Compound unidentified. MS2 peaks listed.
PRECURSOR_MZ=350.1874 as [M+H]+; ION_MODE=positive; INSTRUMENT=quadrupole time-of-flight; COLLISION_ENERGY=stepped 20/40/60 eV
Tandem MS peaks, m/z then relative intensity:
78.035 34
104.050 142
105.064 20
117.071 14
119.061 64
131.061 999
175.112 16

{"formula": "C21H23N3O2", "smiles": "O1CCC(C(=O)NCc2cnn3ccccc23)(c2ccc(C)cc2)CC1"}
